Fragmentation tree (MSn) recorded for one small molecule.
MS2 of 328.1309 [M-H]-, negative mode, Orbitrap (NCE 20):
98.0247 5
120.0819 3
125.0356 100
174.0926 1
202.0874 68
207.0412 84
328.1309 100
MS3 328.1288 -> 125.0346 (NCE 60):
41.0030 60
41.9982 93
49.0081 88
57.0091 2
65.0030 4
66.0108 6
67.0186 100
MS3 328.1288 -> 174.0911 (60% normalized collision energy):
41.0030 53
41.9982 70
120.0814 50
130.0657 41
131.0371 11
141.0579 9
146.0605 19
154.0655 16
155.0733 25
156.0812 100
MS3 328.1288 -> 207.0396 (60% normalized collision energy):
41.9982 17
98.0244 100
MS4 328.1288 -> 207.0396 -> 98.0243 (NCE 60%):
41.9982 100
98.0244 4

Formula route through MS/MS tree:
C17H18N3O4- -(C6H6N2O3)-> C11H12NO-
C17H18N3O4- -(C8H11N)-> C9H7N2O4- -(C5H3NO2)-> C4H4NO2-
{"formula": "C17H19N3O4", "smiles": "Cc1ccc(NC(=O)CCC(=O)NNC(=O)c2ccco2)c(C)c1"}
